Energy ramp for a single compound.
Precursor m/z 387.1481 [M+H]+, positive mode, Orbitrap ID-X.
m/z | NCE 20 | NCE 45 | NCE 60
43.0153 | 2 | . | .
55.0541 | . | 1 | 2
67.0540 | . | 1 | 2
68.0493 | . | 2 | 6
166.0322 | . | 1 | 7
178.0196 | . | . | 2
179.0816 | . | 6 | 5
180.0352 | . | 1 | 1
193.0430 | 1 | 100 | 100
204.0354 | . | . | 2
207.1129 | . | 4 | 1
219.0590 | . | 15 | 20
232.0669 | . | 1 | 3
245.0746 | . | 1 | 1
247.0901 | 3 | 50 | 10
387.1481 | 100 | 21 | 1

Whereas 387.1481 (C19H23N4O3S+) is the most intense fragment under gentle conditions, 193.0430 (C9H9N2OS+) prevails under harsh ones.
What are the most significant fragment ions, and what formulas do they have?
247.0901 C13H15N2OS+; 219.0590 C11H11N2OS+; 193.0430 C9H9N2OS+
Which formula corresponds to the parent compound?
C19H22N4O3S
Assigned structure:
COc1ccc2sc(N3CCC(N4CC(=O)N(C5CC5)C4=O)CC3)nc2c1
